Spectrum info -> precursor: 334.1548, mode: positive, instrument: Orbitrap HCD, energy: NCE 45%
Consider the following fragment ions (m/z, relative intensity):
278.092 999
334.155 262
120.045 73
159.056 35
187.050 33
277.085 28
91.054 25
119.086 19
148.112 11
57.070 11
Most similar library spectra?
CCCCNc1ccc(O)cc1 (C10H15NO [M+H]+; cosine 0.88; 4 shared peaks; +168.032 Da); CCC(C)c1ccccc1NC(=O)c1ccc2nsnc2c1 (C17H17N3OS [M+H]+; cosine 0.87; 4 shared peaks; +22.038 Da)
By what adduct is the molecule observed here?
[M+H]+
So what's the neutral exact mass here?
333.1477
What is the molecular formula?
C20H19N3O2
Precursor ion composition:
C20H20N3O2+
Formula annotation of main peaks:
278.092 C16H12N3O2+
Q: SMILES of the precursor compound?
CCCCn1c(=O)c(-c2nc3ccccc3[nH]2)c(O)c2ccccc21
